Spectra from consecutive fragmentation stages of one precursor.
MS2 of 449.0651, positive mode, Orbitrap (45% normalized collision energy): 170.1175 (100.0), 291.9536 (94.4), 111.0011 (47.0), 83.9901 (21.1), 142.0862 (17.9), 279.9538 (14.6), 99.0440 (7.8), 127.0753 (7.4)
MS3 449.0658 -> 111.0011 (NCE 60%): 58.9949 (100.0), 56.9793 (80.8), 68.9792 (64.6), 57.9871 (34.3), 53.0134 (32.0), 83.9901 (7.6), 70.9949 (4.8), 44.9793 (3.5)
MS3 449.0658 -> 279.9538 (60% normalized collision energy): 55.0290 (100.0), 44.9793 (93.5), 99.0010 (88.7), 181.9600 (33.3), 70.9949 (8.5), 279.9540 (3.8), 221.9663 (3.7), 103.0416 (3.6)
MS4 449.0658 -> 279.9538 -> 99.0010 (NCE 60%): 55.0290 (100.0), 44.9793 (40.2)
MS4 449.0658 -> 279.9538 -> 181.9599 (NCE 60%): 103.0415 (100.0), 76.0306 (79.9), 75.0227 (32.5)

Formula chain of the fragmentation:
C19H22BrN4O2S+ -(C9H15NO2)-> C10H7BrN3S+
adduct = [M+H]+
formula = C19H21BrN4O2S
smiles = n1nc(-c2ccc(Br)cc2)n2cc(CN3CCCC(C(=O)OCC)C3)sc12
